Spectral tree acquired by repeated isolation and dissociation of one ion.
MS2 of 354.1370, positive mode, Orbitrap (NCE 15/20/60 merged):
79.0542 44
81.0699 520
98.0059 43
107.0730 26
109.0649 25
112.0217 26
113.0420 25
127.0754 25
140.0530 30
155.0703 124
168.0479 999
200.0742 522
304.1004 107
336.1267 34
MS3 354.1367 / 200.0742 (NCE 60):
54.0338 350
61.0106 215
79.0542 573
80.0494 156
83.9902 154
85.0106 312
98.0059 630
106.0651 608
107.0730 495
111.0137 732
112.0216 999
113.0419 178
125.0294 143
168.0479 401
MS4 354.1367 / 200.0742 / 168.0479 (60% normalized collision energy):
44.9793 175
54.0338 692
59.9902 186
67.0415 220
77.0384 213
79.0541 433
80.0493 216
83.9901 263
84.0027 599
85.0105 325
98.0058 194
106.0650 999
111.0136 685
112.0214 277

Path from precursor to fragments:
C17H24NO5S+, minus C8H10O3 gives C9H14NO2S+, minus CH4O gives C8H10NOS+
Adduct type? [M+H]+
State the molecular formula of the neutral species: C17H23NO5S
Predicted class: Thiophene carboxylic acids and derivatives
Canonical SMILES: CCCc1cc(C(=O)OC)c(NC(=O)C2CCCCC2C(=O)O)s1
